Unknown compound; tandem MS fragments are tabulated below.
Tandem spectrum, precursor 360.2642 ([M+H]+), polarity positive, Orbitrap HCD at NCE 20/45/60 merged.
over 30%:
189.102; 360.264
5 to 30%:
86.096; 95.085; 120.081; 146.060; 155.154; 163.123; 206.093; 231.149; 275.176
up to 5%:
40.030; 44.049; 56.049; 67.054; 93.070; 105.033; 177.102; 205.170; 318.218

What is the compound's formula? C21H33N3O2
Structure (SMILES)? CC(C)N1CCN(c2ccc(C(=O)NCC3CCCCC3O)cc2)CC1
